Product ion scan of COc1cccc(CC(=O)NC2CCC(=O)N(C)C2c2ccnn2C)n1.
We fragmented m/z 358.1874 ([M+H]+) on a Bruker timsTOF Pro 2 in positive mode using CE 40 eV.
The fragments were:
77.0389:5[C6H5+] 79.0546:4 94.0656:3[C6H8N+] 95.0607:3[C5H7N2+] 96.0683:5[C5H8N2+] 122.0606:100[C7H8NO+] 136.0884:3[C7H10N3+] 150.0554:25[C8H8NO2+] 150.1031:35[C8H12N3+] 164.1186:6[C9H14N3+] 178.0981:42[C9H12N3O+] 191.1293:4[C10H15N4+] 192.1141:8[C10H14N3O+] 209.1406:3[C10H17N4O+] 281.1402:4[C16H17N4O+] 309.1346:6[C17H17N4O2+]
CCS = 180.0
